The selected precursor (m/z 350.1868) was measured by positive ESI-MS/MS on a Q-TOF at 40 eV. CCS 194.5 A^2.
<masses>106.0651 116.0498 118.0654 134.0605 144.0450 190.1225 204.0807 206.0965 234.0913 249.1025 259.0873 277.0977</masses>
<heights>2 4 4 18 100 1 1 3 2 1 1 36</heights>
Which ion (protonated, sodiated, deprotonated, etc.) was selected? [M+H]+
What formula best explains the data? C21H23N3O2
Functional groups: amide, benzene ring, indole
Structure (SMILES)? CC(C)(C)NC(=O)c1cccc(CNC(=O)c2ccc3[nH]ccc3c2)c1
